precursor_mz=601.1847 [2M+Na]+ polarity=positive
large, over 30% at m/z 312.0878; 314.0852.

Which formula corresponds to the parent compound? C15H16ClN3O. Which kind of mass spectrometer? Bruker timsTOF Pro 2. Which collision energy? stepped 20/40/60 eV. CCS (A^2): 253.4.
